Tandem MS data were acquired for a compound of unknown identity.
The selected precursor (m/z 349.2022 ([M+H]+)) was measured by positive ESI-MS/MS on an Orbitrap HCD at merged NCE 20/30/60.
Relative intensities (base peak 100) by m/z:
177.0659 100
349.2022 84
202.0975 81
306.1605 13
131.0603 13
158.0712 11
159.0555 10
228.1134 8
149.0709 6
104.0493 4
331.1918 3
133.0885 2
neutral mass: 348.1950
precursor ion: C21H25N4O+
fragments: 306.1605 C19H20N3O+; 202.0975 C11H12N3O+; 131.0603 C8H7N2+
formula: C21H24N4O
rdbe: 12
groups: amide, aniline nitrogen, benzene ring, pyridine, piperazine, imidazole
smiles: Cc1ccn2cc(C(=O)N3CCN(c4cccc(C)c4C)CC3)nc2c1
